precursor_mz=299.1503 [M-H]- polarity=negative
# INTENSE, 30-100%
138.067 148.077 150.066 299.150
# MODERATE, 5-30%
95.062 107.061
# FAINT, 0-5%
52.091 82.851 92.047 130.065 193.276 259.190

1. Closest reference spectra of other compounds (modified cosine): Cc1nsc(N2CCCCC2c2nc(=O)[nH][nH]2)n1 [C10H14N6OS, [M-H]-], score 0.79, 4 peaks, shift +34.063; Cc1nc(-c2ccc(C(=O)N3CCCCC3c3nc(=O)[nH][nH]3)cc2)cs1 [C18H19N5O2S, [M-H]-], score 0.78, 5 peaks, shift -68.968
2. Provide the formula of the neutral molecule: C16H20N4O2
3. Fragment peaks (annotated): 150.066 C7H8N3O-; 148.077 C9H10NO-; 138.067 C6H8N3O-
4. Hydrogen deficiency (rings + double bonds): 9
5. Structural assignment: Cc1cccc(C(=O)N2CCC(c3nc(=O)[nH][nH]3)CC2)c1C
6. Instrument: Bruker timsTOF Pro 2
7. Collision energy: 40 eV
8. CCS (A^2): 191.8
